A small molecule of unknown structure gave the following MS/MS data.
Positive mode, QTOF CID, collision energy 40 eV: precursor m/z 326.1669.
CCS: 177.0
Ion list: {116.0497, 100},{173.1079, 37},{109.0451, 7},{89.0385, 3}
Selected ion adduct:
[M+H]+
What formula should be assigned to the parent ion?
C19H21FN3O+
Which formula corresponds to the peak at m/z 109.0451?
C7H6F+
Deduce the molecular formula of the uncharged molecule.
C19H20FN3O
Ring/double-bond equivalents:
11
Molecular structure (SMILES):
CCN(CC(=O)NCc1ccc(F)cc1)Cc1ccccc1C#N
